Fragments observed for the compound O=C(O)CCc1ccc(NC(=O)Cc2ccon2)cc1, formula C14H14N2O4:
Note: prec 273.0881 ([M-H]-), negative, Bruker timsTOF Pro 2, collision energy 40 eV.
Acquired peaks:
# large, above 30% of base peak
68.0134 82.0289 118.0294
# medium, 5-30%
65.9986 108.0088 122.0094 133.0380 143.0605 146.0614 157.0778 158.0597 185.0740 190.0449 190.0490
